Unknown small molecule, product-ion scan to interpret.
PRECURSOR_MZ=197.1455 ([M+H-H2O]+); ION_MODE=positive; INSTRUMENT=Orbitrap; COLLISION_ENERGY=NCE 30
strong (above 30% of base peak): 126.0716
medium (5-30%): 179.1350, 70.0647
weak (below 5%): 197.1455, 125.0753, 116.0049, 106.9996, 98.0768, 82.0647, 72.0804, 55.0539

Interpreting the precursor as [M+H-H2O]+ gives M = 197.1455 + 17.0033, i.e. 214.1488 Da.
The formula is C9H19BN2O3 (-0.4 ppm, RDBE 2).
Formulas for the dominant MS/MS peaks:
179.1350 C9H16BN2O+, loss of water (H2O)
126.0716 C5H9BNO2+, loss of C4H9N
72.0804 C4H10N+, loss of C5H8BNO2; valine immonium
70.0647 C4H8N+, loss of C5H10BNO2; pyrrolinium (proline/pyrrolidine immonium)
What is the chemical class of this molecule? Carboxylic acids and derivatives / Amino acids, peptides, and analogues
Output: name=Talabostat; formula=C9H19BN2O3; smiles=CC(C)C(N)C(=O)N1CCCC1B(O)O
